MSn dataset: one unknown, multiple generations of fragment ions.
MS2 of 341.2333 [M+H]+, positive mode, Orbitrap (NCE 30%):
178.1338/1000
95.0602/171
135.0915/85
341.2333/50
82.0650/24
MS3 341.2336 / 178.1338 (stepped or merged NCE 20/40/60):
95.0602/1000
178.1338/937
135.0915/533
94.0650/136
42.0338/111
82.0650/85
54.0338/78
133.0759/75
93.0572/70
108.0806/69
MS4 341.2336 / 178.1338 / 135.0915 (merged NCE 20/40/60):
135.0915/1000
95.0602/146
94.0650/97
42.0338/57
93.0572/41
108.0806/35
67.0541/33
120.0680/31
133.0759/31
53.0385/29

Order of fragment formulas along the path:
C20H29N4O+, minus C10H13NO gives C10H16N3+, minus C2H5N gives C8H11N2+
Q: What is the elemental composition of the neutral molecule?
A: C20H28N4O
Q: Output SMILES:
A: C(C(=O)Nc1ccccc1C(C)C)N1CCC(Cc2cnn(C)c2)C1
